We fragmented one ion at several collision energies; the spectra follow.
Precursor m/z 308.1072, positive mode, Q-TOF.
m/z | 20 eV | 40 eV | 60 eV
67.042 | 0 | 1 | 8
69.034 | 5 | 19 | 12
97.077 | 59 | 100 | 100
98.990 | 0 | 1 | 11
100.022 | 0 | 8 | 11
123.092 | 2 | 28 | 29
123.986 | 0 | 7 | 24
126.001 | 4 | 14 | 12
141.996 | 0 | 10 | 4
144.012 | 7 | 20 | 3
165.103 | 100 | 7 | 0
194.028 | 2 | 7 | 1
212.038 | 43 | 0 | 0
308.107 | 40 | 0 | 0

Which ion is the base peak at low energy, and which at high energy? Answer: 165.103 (C9H13N2O+) and 97.077 (C5H9N2+), respectively.
Adduct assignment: [M+H]+
For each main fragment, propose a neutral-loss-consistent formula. 212.038 C9H10NO3S+; 165.103 C9H13N2O+; 144.012 C5H6NO2S+; 141.996 C5H4NO2S+; 126.001 C5H4NOS+; 123.986 C5H2NOS+; 123.092 C7H11N2+; 100.022 C4H6NS+
So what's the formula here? C14H17N3O3S
Structure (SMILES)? Cc1cc(C)n(C(C)CC(=O)Nc2cc(C(=O)O)cs2)n1
Library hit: 5-[3-(3,5-dimethyl-1H-pyrazol-1-yl)butanamido]thiophene-3-carboxylic acid
